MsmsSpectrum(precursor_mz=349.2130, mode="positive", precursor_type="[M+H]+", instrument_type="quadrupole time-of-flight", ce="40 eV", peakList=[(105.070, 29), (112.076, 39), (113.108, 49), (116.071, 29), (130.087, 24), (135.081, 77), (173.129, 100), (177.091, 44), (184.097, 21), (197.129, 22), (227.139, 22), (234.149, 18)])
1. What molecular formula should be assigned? C19H28N2O4
2. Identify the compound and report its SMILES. C1CCN(CC(=O)OC)CCN1C(=O)CCOc1cccc(C)c1C
